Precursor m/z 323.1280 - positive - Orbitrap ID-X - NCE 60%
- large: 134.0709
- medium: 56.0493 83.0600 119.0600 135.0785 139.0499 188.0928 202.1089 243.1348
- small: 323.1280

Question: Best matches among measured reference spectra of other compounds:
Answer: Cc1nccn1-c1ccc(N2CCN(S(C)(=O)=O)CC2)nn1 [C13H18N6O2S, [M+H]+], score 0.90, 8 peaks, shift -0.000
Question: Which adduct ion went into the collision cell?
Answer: [M+NH4]+
Question: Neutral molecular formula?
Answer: C15H16ClN3O2
Question: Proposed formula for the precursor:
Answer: C15H20ClN4O2+
Question: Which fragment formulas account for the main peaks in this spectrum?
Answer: 135.0785 C7H9N3+; 134.0709 C7H8N3+; 119.0600 C7H7N2+; 56.0493 C3H6N+
Question: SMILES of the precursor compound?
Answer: O=C(Nc1nnc(-c2ccccc2Cl)o1)C1CCCCC1
